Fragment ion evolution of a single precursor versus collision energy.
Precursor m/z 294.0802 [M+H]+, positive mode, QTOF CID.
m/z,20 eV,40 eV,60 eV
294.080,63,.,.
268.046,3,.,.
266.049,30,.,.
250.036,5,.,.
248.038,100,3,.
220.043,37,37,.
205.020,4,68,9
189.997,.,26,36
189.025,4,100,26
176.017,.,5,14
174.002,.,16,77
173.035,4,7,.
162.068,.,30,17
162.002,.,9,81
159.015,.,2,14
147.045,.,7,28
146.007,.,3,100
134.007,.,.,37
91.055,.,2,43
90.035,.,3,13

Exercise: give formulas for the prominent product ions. 266.049 C12H12NO4S+, 248.038 C12H10NO3S+, 220.043 C11H10NO2S+, 205.020 C10H7NO2S+, 189.025 C10H7NOS+, 176.017 C9H6NOS+, 174.002 C9H4NOS+, 159.015 C9H5NS+. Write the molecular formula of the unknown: C14H15NO4S. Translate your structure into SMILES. CCOC(=O)c1nc(-c2ccc(OC)c(OC)c2)cs1. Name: ethyl 4-(3,4-dimethoxyphenyl)-1,3-thiazole-2-carboxylate.
